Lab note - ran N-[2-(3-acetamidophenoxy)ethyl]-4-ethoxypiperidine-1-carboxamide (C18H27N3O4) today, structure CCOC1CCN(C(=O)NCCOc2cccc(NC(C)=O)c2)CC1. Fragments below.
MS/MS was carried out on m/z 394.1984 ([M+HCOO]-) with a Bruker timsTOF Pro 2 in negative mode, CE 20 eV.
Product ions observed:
# intense
348.192 [C18H26N3O4-], 219.077 [C11H11N2O3-]
# moderate
150.056 [C8H8NO2-]
Collision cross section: 195.8
